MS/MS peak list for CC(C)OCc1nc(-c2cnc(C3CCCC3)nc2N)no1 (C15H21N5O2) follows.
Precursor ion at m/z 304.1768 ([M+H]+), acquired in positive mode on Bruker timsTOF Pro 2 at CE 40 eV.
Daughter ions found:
{"peakList": [[304.1781, 17, "C15H22N5O2+"], [262.1307, 15, "C12H16N5O2+"], [245.1277, 3], [216.1252, 18, "C11H14N5+"], [205.1091, 7, "C10H13N4O+"], [204.1252, 19, "C10H14N5+"], [189.1142, 100, "C10H13N4+"], [147.0671, 3]]}
CCS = 180.4
